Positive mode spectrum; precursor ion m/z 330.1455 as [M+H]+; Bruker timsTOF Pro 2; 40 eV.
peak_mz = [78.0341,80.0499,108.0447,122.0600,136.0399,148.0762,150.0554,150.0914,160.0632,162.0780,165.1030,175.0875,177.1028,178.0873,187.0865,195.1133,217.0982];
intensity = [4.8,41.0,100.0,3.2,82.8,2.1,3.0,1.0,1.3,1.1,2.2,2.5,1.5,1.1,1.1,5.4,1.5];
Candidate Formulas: C12H22F3N3O2S (-0.8 ppm), C17H19N3O4 (+2.0 ppm), C13H26F2NO2PS (-2.3 ppm), C12H19F4N3O3 (+6.0 ppm), C18H20FN3S (+6.2 ppm); 46 CHNOPSFCl formulas within 10 ppm
Formula: C17H19N3O4
Fragments: 136.0399 C7H6NO2+, 108.0447 C6H6NO+, 80.0499 C5H6N+
Smiles: COc1ccc(C2OCCC2NC(=O)Cn2ccccc2=O)cn1
Name: N-[(2R,3S)-2-(6-methoxypyridin-3-yl)oxolan-3-yl]-2-(2-oxo-1,2-dihydropyridin-1-yl)acetamide
